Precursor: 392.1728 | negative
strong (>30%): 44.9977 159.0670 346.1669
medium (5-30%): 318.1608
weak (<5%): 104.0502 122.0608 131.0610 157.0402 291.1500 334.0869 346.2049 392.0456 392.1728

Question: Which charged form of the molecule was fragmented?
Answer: [M+HCOO]-
Question: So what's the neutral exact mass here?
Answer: 347.1746
Question: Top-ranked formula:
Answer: C20H21N5O
Question: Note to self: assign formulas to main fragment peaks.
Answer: 346.1669 C20H20N5O-, 159.0670 C8H7N4-
Question: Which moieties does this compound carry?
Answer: amide; benzene ring
Question: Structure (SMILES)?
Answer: CC1(c2ccccc2)CC(NC(=O)Cc2ccc(-n3cnnn3)cc2)C1
Question: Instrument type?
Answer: Orbitrap ID-X
Question: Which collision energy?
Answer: NCE 15%
